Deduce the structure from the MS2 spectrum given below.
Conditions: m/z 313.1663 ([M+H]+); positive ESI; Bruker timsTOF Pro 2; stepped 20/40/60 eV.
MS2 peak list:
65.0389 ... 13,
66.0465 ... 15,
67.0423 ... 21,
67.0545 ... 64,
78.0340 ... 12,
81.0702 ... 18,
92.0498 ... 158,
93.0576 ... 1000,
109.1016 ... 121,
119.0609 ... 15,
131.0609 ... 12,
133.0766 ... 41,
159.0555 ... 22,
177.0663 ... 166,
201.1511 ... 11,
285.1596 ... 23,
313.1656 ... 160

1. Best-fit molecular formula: C17H20N4O2
2. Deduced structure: C1(COC(=O)c2cn(Cc3cccnc3)nn2)CC2CCC1C2
